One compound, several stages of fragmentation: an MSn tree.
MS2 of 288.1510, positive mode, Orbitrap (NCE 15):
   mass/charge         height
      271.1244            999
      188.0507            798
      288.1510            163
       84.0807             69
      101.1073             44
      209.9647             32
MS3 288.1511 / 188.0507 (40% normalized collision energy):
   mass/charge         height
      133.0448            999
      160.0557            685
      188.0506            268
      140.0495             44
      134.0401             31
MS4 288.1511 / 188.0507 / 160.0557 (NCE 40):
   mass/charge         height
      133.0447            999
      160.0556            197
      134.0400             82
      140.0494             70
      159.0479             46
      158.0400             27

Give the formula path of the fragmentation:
C16H19FN3O+, minus C5H12N2 gives C11H7FNO+, minus CO gives C10H7FN+
ADDUCT	[M+H]+
FORMULA	C16H18FN3O
SMILES	NC(CNC(=O)c1c[nH]cc1-c1ccc(F)cc1)C1CC1
